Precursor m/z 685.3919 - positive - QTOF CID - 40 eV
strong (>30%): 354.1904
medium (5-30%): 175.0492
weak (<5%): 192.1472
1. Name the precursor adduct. [2M+Na]+
2. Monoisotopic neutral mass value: 331.2008
3. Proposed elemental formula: C17H25N5O2
4. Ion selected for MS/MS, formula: C34H50N10NaO4+
5. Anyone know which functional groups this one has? amide; tertiary amine; piperidine; pyrazole
6. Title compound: N-(5-methyl-1,2-oxazol-3-yl)-3-{2-[(4-methyl-1H-pyrazol-1-yl)methyl]piperidin-1-yl}propanamide
7. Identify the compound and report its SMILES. Cc1cnn(CC2CCCCN2CCC(=O)Nc2cc(C)on2)c1
